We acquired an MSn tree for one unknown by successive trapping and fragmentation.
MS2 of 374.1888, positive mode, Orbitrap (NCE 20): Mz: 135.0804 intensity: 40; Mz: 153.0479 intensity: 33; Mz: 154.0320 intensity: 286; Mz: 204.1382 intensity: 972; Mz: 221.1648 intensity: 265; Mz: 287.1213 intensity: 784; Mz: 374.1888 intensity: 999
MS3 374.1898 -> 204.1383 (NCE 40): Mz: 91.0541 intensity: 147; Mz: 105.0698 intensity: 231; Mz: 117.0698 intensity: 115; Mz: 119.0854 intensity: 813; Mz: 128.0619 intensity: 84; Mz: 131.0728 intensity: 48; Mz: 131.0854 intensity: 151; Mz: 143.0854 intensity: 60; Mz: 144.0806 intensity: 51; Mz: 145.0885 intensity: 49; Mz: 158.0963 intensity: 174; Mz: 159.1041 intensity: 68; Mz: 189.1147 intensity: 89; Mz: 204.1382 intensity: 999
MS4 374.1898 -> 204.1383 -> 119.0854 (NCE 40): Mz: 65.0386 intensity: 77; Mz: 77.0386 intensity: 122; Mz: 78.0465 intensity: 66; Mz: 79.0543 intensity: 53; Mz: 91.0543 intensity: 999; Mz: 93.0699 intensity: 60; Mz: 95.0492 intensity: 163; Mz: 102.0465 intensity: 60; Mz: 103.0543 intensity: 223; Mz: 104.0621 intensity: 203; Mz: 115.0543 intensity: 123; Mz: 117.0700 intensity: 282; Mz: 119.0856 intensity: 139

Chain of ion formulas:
C20H28N3O2S+ -(C7H10N2OS)-> C13H18NO+ -(C4H7NO)-> C9H11+
Anyone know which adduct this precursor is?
[M+H]+
Q: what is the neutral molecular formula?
C20H27N3O2S
Give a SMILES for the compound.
CCc1csc(CC(=O)NC(CN2CCOCC2)c2ccc(C)cc2)n1
